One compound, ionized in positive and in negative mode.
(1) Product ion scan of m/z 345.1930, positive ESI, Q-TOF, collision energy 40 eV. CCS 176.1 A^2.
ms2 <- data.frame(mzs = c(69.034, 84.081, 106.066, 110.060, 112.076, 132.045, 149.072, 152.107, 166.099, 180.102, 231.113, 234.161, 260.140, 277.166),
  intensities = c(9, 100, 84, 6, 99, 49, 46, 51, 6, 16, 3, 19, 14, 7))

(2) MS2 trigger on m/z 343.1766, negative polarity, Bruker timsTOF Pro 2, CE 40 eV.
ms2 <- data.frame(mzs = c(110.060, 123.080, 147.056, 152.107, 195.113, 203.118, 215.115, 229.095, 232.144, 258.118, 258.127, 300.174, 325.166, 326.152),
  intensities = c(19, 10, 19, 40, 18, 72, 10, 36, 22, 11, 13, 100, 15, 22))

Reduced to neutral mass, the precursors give 344.1857 from 345.1930 as [M+H]+, 344.1839 from 343.1766 as [M-H]-.
FORMULA	C18H24N4O3
FRAGMENTS	from the [M+H]+ precursor, 152.107 C9H14NO+, 132.045 C8H6NO+, 112.076 C6H10NO+, 106.066 C7H8N+, 84.081 C5H10N+
SMILES	NC(=O)Nc1cccc(CNC(=O)C2CCCN(C(=O)C3CC3)C2)c1
